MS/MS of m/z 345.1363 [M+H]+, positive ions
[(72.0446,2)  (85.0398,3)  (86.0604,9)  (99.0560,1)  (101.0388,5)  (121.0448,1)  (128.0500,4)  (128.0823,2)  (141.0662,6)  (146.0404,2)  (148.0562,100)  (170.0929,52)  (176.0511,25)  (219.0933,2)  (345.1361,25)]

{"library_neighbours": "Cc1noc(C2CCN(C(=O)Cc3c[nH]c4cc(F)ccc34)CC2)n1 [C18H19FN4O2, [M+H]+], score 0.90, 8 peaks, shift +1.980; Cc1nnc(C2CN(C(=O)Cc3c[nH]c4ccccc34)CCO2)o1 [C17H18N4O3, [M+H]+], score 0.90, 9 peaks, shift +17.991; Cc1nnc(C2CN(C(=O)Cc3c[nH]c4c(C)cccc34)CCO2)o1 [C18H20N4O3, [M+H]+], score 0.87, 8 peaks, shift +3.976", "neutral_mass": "344.1285", "formula": "C17H17FN4O3", "fragments": "176.0511 C10H7FNO+, 170.0929 C7H12N3O2+, 148.0562 C9H7FN+", "smiles": "Cc1nnc(C2CN(C(=O)Cc3c[nH]c4ccc(F)cc34)CCO2)o1", "instrument": "Bruker timsTOF Pro 2", "collision_energy": "20/40/60 eV combined", "ccs": "170.0"}
